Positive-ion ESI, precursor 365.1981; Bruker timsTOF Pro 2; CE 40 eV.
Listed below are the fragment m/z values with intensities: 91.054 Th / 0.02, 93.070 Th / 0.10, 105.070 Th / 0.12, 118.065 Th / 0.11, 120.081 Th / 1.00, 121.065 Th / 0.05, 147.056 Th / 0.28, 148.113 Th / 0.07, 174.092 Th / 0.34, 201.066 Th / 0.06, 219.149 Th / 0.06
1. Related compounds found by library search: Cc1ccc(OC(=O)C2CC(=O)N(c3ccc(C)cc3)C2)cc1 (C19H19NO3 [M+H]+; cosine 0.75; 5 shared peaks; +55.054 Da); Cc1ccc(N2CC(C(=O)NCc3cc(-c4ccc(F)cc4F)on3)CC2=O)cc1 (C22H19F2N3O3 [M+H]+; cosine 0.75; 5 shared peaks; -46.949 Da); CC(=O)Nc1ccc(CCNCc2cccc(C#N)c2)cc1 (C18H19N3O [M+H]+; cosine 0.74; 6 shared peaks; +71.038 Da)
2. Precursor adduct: [M+H]+
3. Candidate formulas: C15H30Cl2N6 (-0.2 ppm), C18H33FO2S2 (+0.6 ppm), C21H24N4O2 (+2.5 ppm), C20H28O6 (+6.1 ppm), C12H27F3N4O5 (-6.9 ppm); 49 CHNOPSFCl formulas within 10 ppm
4. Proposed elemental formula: C21H24N4O2
5. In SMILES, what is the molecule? CN(C)Cc1ccccc1CNC(=O)CCn1cnc2ccccc2c1=O
